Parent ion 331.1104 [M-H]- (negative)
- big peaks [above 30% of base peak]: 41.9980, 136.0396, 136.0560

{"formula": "C17H17FN2O4", "fragments": "41.9980 CNO-", "smiles": "COC(CNC(=O)Nc1ccc2c(c1)OCO2)c1cccc(F)c1", "instrument": "Orbitrap ID-X", "collision_energy": "NCE 30"}
